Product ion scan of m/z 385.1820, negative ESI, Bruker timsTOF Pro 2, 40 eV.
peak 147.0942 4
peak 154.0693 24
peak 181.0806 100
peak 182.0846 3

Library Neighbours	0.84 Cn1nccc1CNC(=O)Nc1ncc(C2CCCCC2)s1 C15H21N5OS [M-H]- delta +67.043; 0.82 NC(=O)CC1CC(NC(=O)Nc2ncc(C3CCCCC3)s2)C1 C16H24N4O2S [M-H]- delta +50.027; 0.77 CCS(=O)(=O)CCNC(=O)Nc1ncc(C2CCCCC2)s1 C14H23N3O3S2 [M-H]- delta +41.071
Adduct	[M-H]-
Formula	C19H26N6OS
Fragments	181.0806 C9H13N2S-, 154.0693 C8H12NS-, 147.0942 C9H11N2-
Rdbe	10
Smiles	CCC1CCc2nc(NC(=O)NC3CCN(c4cccnn4)CC3)sc2C1
